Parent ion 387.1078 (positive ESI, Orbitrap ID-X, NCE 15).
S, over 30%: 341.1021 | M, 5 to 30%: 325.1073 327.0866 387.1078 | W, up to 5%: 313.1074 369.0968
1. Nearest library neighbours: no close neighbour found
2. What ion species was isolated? [M+H]+
3. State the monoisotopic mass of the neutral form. 386.1002
4. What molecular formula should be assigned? C20H18O8
5. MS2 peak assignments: 341.1021 C19H17O6+, 327.0866 C18H15O6+, 325.1073 C19H17O5+
6. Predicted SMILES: COc1c(C2=CC(=O)CC(OC)C(=O)O2)cc(O)c(-c2ccc(O)cc2)c1O
